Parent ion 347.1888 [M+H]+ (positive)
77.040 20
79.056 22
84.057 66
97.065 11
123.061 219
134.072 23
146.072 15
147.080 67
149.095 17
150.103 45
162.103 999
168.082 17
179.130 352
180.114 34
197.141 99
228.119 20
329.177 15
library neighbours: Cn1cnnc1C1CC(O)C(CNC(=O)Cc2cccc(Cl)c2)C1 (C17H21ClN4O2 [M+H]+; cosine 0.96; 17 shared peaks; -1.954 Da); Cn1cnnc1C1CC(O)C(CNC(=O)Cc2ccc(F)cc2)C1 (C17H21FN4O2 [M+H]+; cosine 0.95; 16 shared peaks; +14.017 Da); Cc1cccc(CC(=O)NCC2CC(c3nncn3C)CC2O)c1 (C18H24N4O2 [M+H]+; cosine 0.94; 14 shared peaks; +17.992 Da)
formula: C18H23FN4O2
fragments: 162.103 C9H12N3+; 147.080 C10H11O+; 123.061 C8H8F+; 84.057 C3H6N3+
smiles: Cc1ccc(F)c(CC(=O)NCC2CC(c3nncn3C)CC2O)c1
instrument: Bruker timsTOF Pro 2
collision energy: 40 eV
ccs: 183.6
